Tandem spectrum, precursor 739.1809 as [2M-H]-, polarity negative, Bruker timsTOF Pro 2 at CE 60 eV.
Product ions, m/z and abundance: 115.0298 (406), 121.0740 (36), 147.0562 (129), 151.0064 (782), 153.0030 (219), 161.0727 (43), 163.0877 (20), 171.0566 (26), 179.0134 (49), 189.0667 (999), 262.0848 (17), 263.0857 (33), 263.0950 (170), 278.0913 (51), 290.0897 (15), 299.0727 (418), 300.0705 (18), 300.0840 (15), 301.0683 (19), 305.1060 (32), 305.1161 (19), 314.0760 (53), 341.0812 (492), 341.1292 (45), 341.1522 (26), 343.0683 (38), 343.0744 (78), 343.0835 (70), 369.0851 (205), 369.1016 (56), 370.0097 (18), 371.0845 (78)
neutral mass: 370.0945
formula: C17H15ClN6O2
rdbe: 13
name: 2-chloro-N-(3-acetamido-4-methylphenyl)-4-(1H-1,2,3,4-tetrazol-1-yl)benzamide
smiles: CC(=O)Nc1cc(NC(=O)c2ccc(-n3cnnn3)cc2Cl)ccc1C
